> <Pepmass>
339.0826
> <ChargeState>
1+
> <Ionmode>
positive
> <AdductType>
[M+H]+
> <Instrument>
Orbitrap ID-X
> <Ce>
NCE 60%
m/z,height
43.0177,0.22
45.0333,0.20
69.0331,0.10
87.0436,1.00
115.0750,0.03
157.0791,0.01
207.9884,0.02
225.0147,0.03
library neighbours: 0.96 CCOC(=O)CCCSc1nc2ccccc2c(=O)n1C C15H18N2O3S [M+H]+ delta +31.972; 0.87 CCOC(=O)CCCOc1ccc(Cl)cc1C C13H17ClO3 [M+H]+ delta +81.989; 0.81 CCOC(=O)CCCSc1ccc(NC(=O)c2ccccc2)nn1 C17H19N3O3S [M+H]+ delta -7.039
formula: C15H18N2O3S2
precursor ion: C15H19N2O3S2+
smiles: CCOC(=O)CCCSc1nc2sc3c(c2c(=O)[nH]1)CCC3
